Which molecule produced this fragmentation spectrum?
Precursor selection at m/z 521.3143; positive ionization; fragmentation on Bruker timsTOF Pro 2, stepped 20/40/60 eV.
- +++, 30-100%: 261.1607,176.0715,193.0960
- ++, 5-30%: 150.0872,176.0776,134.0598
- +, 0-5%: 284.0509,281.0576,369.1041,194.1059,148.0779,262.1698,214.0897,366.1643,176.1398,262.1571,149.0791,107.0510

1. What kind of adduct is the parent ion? [2M+H]+
2. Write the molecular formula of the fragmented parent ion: C30H41N4O4+
3. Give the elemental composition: C15H20N2O2
4. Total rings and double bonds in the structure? 7
5. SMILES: CC(=O)Nc1cccc(C(=O)NC2(C)CCC2)c1C
